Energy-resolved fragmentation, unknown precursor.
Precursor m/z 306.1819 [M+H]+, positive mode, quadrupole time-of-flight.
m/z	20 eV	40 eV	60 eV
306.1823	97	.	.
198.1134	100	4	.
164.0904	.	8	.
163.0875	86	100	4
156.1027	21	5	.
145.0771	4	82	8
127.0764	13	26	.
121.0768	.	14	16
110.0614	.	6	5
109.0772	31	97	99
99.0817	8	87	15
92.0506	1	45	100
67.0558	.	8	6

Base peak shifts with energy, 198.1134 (C10H16NO3+) first, then 92.0506 (C6H6N+) at the top of the ramp.
1. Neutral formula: C16H23N3O3
2. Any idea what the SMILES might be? COCC1(C(=O)NCCC(=O)Nc2cccc(C)n2)CCC1
